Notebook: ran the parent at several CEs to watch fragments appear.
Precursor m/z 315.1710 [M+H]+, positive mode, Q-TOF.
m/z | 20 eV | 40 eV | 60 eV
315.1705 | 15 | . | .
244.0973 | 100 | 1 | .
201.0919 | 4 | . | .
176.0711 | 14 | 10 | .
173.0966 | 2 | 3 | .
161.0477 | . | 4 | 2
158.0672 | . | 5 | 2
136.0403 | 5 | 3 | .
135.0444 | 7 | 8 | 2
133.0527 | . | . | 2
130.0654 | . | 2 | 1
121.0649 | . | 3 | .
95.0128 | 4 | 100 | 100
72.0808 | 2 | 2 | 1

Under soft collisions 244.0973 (C14H14NO3+) leads; under hard collisions 95.0128 (C5H3O2+) leads.
- What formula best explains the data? C18H22N2O3
- Resolved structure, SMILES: COc1ccccc1C(CNC(=O)c1ccco1)N1CCCC1
